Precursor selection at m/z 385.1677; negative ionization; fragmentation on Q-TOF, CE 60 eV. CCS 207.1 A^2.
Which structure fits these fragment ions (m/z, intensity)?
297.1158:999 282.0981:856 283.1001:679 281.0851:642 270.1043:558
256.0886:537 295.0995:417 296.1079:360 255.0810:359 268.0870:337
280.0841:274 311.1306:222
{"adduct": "[M-H]-", "formula": "C23H22N4O2", "smiles": "CCN1CC(=Cc2cc(C#N)n(C)c2C)c2nc3ccccc3c(C(=O)O)c2C1"}
